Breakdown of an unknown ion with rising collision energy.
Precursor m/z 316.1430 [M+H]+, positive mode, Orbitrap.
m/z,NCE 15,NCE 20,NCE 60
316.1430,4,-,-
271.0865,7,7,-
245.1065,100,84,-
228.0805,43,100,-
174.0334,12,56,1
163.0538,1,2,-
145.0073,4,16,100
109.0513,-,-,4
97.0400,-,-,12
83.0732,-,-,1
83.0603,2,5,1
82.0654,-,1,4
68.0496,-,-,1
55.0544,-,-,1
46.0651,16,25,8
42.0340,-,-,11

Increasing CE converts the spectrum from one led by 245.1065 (C9H17N4O2S+) to one led by 145.0073 (C4H5N2O2S+).
What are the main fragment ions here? 245.1065 C9H17N4O2S+; 228.0805 C9H14N3O2S+; 174.0334 C5H8N3O2S+; 145.0073 C4H5N2O2S+; 97.0400 C4H5N2O+; 46.0651 C2H8N+; 42.0340 C2H4N+
Which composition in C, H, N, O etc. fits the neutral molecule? C12H21N5O3S
Enter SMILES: c1(S(=O)(=O)N2CCC(NC(=O)NCC)CC2)cnn(C)c1
